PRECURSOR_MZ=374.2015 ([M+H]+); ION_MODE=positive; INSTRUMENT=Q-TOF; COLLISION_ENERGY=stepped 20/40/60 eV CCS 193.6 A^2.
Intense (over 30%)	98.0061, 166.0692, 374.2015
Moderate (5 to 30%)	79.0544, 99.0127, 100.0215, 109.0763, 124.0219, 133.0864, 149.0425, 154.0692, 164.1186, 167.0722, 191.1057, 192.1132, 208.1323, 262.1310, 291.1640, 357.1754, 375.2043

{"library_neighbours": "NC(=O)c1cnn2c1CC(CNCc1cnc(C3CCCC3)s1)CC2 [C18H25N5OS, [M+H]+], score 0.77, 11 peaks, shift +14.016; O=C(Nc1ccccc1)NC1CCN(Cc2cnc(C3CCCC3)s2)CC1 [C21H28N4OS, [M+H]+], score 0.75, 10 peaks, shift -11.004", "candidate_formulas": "C19H27N5OS (+1.6 ppm), C13H27ClF3N7 (-7.1 ppm), C18H26F3N3O2 (-9.3 ppm); 51 CHNOPSFCl formulas within 10 ppm", "formula": "C19H27N5OS", "precursor_ion": "C19H28N5OS+", "fragments": "291.1640 C15H23N4S+; 192.1132 C10H14N3O+; 166.0692 C9H12NS+; 154.0692 C8H12NS+; 98.0061 C4H4NS+", "smiles": "CCn1cc(C2NC(=O)CCC2NCc2cnc(C3CCCC3)s2)cn1", "name": "(5R,6S)-5-{[(2-cyclopentyl-1,3-thiazol-5-yl)methyl]amino}-6-(1-ethyl-1H-pyrazol-4-yl)piperidin-2-one"}
